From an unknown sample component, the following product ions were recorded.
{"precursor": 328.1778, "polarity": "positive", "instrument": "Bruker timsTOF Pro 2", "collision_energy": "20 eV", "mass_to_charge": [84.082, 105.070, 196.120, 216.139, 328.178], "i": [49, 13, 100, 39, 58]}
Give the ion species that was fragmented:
[M+H]+
Formula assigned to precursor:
C17H22N5O2+
Write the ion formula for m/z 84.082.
C5H10N+
Going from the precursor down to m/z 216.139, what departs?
C3H4N4O
Identify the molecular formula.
C17H21N5O2
Tentative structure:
Cc1ccccc1CC(=O)N1CCCC(n2cnc(C(N)=O)n2)C1
